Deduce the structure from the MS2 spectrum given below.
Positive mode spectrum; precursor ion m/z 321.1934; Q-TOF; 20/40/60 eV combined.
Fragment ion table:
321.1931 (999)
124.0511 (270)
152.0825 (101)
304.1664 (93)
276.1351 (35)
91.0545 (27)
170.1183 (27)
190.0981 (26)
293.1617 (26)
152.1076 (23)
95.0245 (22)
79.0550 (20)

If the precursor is [M+H]+, then M = 321.1934 - 1.0073 = 320.1861 Da.
Of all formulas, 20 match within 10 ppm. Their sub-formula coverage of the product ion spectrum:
C9H24N10OS +1.9 ppm, 75%
C16H24N4O3 +4.0 ppm, 97%
C9H21FN10O2 +8.8 ppm, 74%
Scoring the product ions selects C16H24N4O3 (mass error +4.0 ppm, RDBE 7).
Given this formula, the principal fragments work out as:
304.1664 C16H22N3O3+, loss of ammonia (H3N)
276.1351 C14H18N3O3+, loss of C2H7N
152.0825 C7H10N3O+, loss of C9H15NO2
124.0511 C5H6N3O+, loss of C11H19NO2
Assign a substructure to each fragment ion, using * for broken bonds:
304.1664 *C(=O)C1CCOC1C1CCN(c2cncc(OCC)n2)CC1
276.1351 *Oc1cncc(N2CCC(C3OCCC3C(*)=O)CC2)n1
All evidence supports C16H24N4O3 with the connectivity CCOc1cncc(N2CCC(C3OCCC3C(N)=O)CC2)n1.
